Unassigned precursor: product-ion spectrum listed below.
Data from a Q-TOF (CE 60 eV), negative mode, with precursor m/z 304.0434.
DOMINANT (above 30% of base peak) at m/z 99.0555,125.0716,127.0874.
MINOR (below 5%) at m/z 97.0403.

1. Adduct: [M-H]-
2. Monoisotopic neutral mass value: 305.0504
3. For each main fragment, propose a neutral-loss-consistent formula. 127.0874 C6H11N2O-; 125.0716 C6H9N2O-; 99.0555 C4H7N2O-
4. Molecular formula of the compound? C10H15N3O4S2
5. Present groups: amide, sulfonamide, pyrrolidine, thiazole
6. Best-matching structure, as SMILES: CNC(=O)C1CCCN1S(=O)(=O)c1sc(=O)[nH]c1C
